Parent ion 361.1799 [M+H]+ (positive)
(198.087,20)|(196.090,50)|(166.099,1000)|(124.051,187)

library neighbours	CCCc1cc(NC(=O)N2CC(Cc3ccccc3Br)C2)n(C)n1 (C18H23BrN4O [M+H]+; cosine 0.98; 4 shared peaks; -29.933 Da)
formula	C19H25ClN4O
groups	urea; benzene ring; piperidine; pyrazole; aryl chloride
name	4-(4-chlorophenyl)-N-(1-methyl-3-propyl-1H-pyrazol-5-yl)piperidine-1-carboxamide
smiles	CCCc1cc(NC(=O)N2CCC(c3ccc(Cl)cc3)CC2)n(C)n1
instrument	Bruker timsTOF Pro 2
collision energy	40 eV
ccs	200.8
